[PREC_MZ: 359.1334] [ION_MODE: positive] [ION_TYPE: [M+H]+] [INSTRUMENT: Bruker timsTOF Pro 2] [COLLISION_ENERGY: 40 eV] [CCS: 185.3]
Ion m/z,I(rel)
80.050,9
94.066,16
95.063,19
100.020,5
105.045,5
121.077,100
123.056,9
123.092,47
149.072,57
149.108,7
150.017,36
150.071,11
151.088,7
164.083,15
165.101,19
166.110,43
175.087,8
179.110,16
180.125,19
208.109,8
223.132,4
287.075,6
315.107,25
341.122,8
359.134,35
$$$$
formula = C15H17F3N4O3
smiles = CC1Cc2c(nn(C)c2C(=O)NCc2cc(C(F)(F)F)no2)C(C)O1
